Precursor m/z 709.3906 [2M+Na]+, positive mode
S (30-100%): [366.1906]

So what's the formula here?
C18H25N5O2
MS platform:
Bruker timsTOF Pro 2
Which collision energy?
stepped 20/40/60 eV
Collision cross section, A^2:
267.0
